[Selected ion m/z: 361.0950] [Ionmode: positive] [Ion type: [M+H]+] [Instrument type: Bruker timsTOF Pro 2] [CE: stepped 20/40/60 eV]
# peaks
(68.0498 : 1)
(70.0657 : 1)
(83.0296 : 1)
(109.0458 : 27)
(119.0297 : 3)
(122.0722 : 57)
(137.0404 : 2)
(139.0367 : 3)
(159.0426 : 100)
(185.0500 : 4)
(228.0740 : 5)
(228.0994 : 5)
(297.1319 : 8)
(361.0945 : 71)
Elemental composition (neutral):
C14H15F3N4O2S
Molecular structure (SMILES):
C1CC(NS(=O)(=O)Cc2ccccc2C(F)(F)F)c2ncnn2C1
